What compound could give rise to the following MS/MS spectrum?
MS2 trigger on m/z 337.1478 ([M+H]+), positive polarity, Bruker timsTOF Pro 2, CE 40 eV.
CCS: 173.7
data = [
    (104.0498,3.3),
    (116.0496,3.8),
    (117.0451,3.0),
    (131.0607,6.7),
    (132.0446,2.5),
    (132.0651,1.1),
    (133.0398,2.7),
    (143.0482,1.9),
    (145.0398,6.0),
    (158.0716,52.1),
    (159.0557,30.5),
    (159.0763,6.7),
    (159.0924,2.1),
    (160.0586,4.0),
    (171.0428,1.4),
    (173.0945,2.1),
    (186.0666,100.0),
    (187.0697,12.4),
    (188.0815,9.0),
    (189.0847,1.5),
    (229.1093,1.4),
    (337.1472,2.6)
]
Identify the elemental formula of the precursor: C16H19F2N4O2+
What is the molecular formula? C16H18F2N4O2
What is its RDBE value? 9
Structure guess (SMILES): Cn1cc(-c2ncccc2C(=O)N2CCC(COC(F)F)C2)cn1
